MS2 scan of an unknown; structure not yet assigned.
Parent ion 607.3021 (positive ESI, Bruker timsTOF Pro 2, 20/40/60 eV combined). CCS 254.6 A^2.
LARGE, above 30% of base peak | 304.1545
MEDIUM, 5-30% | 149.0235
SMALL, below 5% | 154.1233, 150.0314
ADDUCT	[2M+H]+
FORMULA	C17H21NO4
NAME	4-[3-(oxan-4-yl)pyrrolidine-1-carbonyl]benzoic acid
SMILES	O=C(O)c1ccc(C(=O)N2CCC(C3CCOCC3)C2)cc1
